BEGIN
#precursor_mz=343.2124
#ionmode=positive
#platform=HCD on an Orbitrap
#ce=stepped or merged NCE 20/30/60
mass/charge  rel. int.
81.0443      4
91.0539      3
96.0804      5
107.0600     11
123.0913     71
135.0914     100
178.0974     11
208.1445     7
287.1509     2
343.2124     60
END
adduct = [M+H]+
neutral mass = 342.2056
formula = C19H26N4O2
groups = urea, benzene ring, pyrazole
smiles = c12c(CNC(=O)Nc3ccc(OCCCC)cc3)cnn1CCCC2
